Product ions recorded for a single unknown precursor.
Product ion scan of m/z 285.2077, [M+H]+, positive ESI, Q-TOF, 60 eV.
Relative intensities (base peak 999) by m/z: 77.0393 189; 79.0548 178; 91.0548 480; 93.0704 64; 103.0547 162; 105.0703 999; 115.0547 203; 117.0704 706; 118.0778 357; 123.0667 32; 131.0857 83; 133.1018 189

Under [M+H]+, neutral M equals 285.2077 - 1.0073 = 284.2004 Da.
6 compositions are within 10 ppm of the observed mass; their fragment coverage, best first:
C17H24N4 +1.1 ppm, 90%
C7H22F2N10 +2.6 ppm, 69%
C14H25FN4O -2.9 ppm, 68%
best_formula=C17H24N4 ppm_error=+1.1 rdbe=8
What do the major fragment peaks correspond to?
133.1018 C10H13+, loss of C7H12N4
118.0778 C9H10+, loss of C8H15N4
117.0704 C9H9+, loss of C8H16N4
115.0547 C9H7+, loss of C8H18N4
105.0703 C8H9+, loss of C9H16N4
103.0547 C8H7+, loss of C9H18N4
91.0548 C7H7+, loss of C10H18N4; benzyl/tropylium
79.0548 C6H7+, loss of C11H18N4
77.0393 C6H5+, loss of C11H20N4; phenyl
Give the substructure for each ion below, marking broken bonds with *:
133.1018 *Cc1ccc(C(C)C)cc1
118.0778 *c1ccc(C(C)C)cc1
117.0704 *c1ccc(C(C)C)cc1
91.0548 *Cc1ccc(*)cc1
Everything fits CC(C)c1ccc(CN2CCCCC2c2nc[nH]n2)cc1, a C17H24N4 molecule.
